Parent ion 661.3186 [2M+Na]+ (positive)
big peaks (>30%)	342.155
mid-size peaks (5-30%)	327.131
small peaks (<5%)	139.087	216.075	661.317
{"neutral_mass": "319.1644", "formula": "C15H21N5O3", "fragments": "342.155 C15H21N5NaO3+, 216.075 C9H11N3NaO2+", "rdbe": "8", "smiles": "Cc1c(C(=O)NCc2c(C)nn(C)c2OC)nn2c1OCCC2", "instrument": "Bruker timsTOF Pro 2", "collision_energy": "stepped 20/40/60 eV", "ccs": "254.3"}
